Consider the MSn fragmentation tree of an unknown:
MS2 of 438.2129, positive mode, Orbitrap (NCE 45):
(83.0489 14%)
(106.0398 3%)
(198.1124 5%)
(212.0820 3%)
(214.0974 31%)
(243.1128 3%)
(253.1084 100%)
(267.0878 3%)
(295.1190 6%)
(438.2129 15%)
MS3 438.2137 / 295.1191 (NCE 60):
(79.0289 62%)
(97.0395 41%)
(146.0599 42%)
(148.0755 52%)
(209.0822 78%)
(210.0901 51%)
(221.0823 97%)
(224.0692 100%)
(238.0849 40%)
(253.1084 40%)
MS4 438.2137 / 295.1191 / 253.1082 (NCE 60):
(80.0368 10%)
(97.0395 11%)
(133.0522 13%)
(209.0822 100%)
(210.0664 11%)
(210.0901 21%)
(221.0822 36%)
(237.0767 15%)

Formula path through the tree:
C23H28N5O4+, minus C7H13NO2 gives C16H15N4O2+, minus C2H2O gives C14H13N4O+
{"adduct": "[M+H]+", "formula": "C23H27N5O4", "class": "Organoheterocyclic compounds / Azoles", "name": "1-{1,4-DIOXA-8-AZASPIRO[4.5]DECAN-8-YL}-3-{[2-(4-METHOXYPHENYL)IMIDAZO[1,2-A]PYRAZIN-3-YL]AMINO}PROPAN-1-ONE", "smiles": "COc1ccc(-c2nc3cnccn3c2NCCC(=O)N2CCC3(CC2)OCCO3)cc1"}
